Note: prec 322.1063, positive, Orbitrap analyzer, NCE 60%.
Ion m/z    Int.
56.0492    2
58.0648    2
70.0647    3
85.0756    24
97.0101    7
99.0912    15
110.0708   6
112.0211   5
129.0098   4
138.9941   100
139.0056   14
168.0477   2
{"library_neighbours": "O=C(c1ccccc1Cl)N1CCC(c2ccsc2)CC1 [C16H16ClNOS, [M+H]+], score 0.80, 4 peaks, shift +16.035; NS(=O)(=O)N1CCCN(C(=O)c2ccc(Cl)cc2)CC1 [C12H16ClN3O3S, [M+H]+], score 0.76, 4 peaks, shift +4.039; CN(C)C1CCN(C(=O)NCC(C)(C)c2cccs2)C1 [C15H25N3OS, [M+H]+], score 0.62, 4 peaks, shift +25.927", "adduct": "[M+H]+", "formula": "C14H16ClN5O2", "fragments": "138.9941 C7H4ClO+", "smiles": "c1cccc(C(=O)NCc2nc(OC)nc(N(C)C)n2)c1Cl"}
